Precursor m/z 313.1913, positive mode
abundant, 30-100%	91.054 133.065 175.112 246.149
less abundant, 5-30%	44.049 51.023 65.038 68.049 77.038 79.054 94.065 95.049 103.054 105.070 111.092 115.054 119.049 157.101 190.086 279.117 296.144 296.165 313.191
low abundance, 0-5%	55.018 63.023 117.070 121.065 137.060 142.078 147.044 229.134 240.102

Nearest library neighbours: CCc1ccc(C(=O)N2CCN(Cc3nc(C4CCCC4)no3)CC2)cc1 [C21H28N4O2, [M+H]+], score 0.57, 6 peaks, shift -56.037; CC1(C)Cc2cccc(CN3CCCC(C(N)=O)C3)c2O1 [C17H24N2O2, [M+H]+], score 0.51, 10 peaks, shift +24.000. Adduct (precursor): [M+H]+. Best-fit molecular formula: C19H24N2O2. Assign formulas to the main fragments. 246.149 C15H20NO2+; 190.086 C11H12NO2+; 175.112 C12H15O+; 133.065 C9H9O+; 119.049 C8H7O+; 91.054 C7H7+; 65.038 C5H5+; 44.049 C2H6N+. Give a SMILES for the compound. CC1(C)CCc2cc(CC(=O)NCCn3cccc3)ccc2O1. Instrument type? Orbitrap ID-X, MSn scans merged into one pseudo-MS2. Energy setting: merged NCE 20/30/40/60.
